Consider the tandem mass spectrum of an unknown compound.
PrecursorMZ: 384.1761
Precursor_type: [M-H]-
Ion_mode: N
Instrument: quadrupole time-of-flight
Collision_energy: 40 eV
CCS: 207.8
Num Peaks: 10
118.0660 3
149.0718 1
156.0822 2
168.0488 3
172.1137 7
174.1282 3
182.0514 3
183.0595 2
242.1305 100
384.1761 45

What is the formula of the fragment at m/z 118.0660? C8H8N-
Neutral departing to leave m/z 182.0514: C13H16NO
Molecular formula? C21H27N3O2S
Which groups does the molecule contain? urea, benzene ring, pyrrolidine, thiazole
Proposed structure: CC1(C)CC(c2ccccc2)N(C(=O)Nc2ncc(C3CCOCC3)s2)C1
